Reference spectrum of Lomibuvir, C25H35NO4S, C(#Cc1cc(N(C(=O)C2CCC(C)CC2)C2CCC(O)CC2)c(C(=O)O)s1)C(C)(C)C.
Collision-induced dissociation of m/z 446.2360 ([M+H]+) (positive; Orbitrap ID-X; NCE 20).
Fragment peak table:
206.064 38
286.127 133
304.137 1000
